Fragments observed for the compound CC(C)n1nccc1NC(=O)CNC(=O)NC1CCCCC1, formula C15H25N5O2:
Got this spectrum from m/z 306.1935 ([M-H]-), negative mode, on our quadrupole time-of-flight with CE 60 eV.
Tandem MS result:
big peaks (30-100%) at m/z 82.042 [C3H4N3-] / 139.063 [C5H7N4O-].
mid-size peaks (5-30%) at m/z 108.020 [C4H2N3O-].
small peaks (0-5%) at m/z 181.108 [C8H13N4O-].
CCS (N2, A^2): 181.8
